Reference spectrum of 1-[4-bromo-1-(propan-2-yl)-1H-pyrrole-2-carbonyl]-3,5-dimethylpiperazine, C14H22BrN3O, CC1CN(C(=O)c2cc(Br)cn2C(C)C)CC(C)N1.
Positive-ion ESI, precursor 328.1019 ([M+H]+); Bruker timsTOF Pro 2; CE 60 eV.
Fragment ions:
TALL (30-100%): 143.945 [C4H3BrN+] 171.940 [C5H3BrNO+]
MEDIUM (5-30%): 92.934 116.934
